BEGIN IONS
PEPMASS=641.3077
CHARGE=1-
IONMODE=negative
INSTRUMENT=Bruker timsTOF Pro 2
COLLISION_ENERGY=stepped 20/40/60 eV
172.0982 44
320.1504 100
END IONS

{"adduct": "[2M-H]-", "formula": "C17H23NO5", "fragments": "320.1504 C17H22NO5-; 172.0982 C8H14NO3-", "smiles": "COc1ccccc1CC(=O)NCC(C(=O)O)C1CCOCC1"}
